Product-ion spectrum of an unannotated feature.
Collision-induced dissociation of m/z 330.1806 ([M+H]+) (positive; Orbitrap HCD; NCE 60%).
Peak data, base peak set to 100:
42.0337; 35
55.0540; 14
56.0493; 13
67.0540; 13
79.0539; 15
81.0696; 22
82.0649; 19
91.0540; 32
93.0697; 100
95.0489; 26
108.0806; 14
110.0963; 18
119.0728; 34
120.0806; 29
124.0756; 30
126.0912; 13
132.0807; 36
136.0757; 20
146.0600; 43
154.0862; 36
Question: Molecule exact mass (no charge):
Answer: 329.1739
Question: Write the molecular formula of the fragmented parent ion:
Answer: C18H24N3O3+
Question: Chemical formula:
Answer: C18H23N3O3
Question: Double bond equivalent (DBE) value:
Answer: 9
Question: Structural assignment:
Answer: O=C(NCC(=O)N1CCc2ccccc21)N1CCC2(CCO2)CC1
